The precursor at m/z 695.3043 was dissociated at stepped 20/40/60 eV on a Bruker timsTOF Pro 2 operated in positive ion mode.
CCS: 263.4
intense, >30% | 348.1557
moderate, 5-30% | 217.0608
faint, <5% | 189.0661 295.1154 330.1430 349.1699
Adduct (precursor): [2M+H]+
How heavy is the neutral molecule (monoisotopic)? 347.1481
Determine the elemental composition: C17H21N3O5
Give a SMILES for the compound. CCn1c(=O)[nH]c2cc(C(=O)N3CC(C)OC(CO)C3)ccc2c1=O
